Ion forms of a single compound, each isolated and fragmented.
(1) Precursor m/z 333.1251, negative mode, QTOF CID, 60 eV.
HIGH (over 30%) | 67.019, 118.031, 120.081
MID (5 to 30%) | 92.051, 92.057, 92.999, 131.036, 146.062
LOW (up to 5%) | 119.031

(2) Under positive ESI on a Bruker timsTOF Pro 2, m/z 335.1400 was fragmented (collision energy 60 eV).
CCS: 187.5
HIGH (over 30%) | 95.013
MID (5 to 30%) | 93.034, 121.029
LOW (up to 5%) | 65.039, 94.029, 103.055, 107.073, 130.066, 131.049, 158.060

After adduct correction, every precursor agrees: 334.1324 from 333.1251 as [M-H]-; 334.1327 from 335.1400 as [M+H]+.
{"formula": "C20H18N2O3", "fragments": "from the [M-H]- precursor, 146.062 C9H8NO-; 120.081 C8H10N-; 118.031 C7H4NO-; 92.051 C6H6N-; 67.019 C4H3O-", "smiles": "Cc1ccc(C)c(NC(=O)c2ccc(NC(=O)c3ccco3)cc2)c1"}
